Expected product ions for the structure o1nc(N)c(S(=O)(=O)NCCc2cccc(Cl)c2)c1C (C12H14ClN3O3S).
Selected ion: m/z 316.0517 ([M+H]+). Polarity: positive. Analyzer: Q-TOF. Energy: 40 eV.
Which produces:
139.0318  100; 103.0550  88 (C8H7+); 161.0018  37 (C4H5N2O3S+); 77.0393  10 (C6H5+);
119.0725  6; 113.0357  5; 125.0166  4; 118.0651  4 (C8H8N+);
85.0404  4 (C3H5N2O+); 97.0406  3 (C4H5N2O+); 126.0664  3; 316.0546  3 (C12H15ClN3O3S+);
154.0446  3; 110.0492  3; 163.0152  3; 70.0294  3
CCS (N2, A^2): 157.7
